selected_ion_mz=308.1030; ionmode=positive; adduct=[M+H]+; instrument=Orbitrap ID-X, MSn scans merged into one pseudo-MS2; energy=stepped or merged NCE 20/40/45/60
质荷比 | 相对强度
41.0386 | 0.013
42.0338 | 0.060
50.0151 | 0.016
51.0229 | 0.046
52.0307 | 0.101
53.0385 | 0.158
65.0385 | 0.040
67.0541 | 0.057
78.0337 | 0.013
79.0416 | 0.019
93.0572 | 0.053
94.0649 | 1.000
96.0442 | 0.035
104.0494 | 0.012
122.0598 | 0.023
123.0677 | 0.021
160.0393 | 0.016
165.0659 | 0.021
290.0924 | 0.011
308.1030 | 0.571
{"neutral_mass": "307.0957", "fragments": "96.0442 C5H6NO+, 94.0649 C6H8N+, 93.0572 C6H7N+", "formula": "C17H13N3O3", "rdbe": "13", "smiles": "o1c2ccccc2c2ncn(Cc3ccn(C)c(=O)c3)c(=O)c12"}
